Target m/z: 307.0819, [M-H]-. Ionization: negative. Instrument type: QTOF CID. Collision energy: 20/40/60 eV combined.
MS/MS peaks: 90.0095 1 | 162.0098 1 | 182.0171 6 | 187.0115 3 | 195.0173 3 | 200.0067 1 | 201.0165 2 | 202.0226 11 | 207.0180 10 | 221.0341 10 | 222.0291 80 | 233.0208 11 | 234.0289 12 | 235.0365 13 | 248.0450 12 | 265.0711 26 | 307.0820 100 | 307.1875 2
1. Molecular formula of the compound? C14H11F3N4O
2. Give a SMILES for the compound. CC(=O)NCCNc1c(C#N)cnc2c(F)c(F)c(F)cc12
